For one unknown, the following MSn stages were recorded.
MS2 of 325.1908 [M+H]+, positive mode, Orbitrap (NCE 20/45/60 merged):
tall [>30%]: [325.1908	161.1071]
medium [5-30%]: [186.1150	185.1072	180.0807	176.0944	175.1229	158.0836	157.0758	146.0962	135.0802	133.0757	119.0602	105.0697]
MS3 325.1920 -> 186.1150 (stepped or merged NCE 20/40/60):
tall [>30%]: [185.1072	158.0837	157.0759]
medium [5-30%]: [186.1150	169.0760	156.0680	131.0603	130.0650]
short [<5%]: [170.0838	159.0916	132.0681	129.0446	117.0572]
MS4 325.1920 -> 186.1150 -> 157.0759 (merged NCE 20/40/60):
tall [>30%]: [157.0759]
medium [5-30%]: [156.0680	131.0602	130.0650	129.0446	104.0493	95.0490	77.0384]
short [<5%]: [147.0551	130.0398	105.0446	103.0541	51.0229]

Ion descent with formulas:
C20H25N2O2+ -(C8H11O2)-> C12H14N2+ -(C2H5)-> C10H9N2+
formula	C20H24N2O2
smiles	Cc1cccc(OCC(=O)Nc2ccccc2N2CCCC2)c1C
name	2-(2,3-dimethylphenoxy)-N-(2-pyrrolidin-1-ylphenyl)acetamide
